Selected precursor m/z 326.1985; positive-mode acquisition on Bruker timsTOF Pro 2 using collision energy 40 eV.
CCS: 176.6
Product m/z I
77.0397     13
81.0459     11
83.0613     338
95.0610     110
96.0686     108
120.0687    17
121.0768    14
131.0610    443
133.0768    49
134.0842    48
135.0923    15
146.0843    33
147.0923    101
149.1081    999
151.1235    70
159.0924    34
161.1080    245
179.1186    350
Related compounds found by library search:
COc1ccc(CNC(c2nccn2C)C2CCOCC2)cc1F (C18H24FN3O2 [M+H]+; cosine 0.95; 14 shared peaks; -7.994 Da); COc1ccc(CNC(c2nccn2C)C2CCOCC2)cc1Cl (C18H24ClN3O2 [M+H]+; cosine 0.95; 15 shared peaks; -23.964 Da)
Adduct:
[M+H]+
Exact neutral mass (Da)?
325.1903
Formulas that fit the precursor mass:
C18H23N5O (+3.0 ppm), C10H27N7O3S (+5.0 ppm), C17H27NO5 (+7.1 ppm); 20 CHNOPSFCl formulas within 10 ppm
Identify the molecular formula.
C18H23N5O
Main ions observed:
179.1186 C10H15N2O+; 149.1081 C9H13N2+; 131.0610 C8H7N2+
Structure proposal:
Cn1ccnc1C(NCc1ccc2cn[nH]c2c1)C1CCOCC1
